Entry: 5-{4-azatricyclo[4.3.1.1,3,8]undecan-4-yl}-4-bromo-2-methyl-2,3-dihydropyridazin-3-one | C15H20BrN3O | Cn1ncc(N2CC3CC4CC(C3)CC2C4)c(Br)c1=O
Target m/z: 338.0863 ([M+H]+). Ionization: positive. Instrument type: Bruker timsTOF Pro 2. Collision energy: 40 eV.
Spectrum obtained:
67.0545 3
77.0386 4
79.0543 8
81.0701 3
91.0544 19
93.0702 12
105.0704 4
107.0861 8
126.0666 13
133.1014 7
135.1173 10
138.0664 18
164.0827 4
178.0978 15
187.1358 4
203.9771 27
215.1308 13
258.1607 89
338.0867 100
CCS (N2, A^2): 165.2
